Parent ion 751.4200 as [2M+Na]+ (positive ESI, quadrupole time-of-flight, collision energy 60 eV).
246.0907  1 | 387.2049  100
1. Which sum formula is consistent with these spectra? C23H28N2O2
2. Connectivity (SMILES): O=C(NCCc1cccc(-c2ccccc2)c1)N1CC2CCC1C(CO)C2
